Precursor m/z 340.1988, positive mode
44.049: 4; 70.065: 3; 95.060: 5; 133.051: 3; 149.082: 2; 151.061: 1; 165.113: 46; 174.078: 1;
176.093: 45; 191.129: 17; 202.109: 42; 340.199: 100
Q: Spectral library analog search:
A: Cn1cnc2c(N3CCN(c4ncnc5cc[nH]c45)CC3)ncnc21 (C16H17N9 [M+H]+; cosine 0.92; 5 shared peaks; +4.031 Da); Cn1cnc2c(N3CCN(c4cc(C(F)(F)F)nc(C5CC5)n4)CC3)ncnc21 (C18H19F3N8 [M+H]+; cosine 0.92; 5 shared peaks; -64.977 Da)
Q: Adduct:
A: [M+H]+
Q: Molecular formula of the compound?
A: C16H21N9
Q: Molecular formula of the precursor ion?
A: C16H22N9+
Q: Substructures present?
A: piperazine, pyrazole, pyrimidine
Q: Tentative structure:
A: CN(C)c1cc(N2CCN(c3ncnc4c3cnn4C)CC2)ncn1
Q: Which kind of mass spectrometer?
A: Orbitrap ID-X
Q: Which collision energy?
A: NCE 20/45/60 merged
